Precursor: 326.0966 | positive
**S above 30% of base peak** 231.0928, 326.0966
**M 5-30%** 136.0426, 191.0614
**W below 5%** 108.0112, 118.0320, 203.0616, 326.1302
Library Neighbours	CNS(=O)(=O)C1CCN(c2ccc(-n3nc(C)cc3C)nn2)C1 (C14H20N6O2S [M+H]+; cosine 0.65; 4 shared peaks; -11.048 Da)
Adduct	[M+H]+
Formula	C14H16FN3O3S
Fragments	231.0928 C13H12FN2O+; 191.0614 C10H8FN2O+; 136.0426 C4H10NO2S+; 108.0112 C2H6NO2S+
Groups	sulfonamide, benzene ring, aryl fluoride
Smiles	CS(=O)(=O)NCCCn1nc(-c2ccc(F)cc2)ccc1=O
Instrument	Orbitrap ID-X
Collision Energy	NCE 20
